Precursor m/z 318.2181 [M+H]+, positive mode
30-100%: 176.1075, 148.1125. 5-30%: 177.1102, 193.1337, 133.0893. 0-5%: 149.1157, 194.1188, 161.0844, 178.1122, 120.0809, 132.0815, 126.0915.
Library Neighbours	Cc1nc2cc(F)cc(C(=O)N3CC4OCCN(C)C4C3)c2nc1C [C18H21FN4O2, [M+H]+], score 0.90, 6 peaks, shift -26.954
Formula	C18H27N3O2
Precursor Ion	C18H28N3O2+
Smiles	CCc1nc(C(C)C)ccc1C(=O)NC1CCC(=O)NC1(C)C
Instrument	Bruker timsTOF Pro 2
Collision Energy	40 eV
Ccs	185.7
